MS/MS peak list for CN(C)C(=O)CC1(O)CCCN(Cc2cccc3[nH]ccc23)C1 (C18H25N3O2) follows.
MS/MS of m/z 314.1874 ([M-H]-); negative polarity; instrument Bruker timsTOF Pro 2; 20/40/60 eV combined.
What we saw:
mz:314.1892 ab:100
mz:296.1732 ab:2
mz:227.1197 ab:61
mz:130.0663 ab:27
mz:129.0587 ab:28
CCS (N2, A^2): 170.3
